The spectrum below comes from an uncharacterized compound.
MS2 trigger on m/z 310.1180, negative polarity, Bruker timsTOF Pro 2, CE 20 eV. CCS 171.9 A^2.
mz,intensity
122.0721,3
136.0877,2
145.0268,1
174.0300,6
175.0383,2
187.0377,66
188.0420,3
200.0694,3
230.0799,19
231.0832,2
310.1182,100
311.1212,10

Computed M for [M-H]-: 310.1180 + 1.0073 = 311.1253
36 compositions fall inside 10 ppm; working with C15H16F3N3O (+2.3 ppm; RDBE 8).
Main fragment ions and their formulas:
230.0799 C11H11F3NO-, loss of C4H4N2
200.0694 C10H9F3N-, loss of C5H6N2O
187.0377 C9H6F3O-, loss of C6H9N3
Putative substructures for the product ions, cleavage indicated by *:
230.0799 *N1CCOC(c2ccc(C(F)(F)F)cc2)C1
Conclusion: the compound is FC(F)(F)c1ccc(C2CN(Cc3c[nH]cn3)CCO2)cc1, formula C15H16F3N3O.
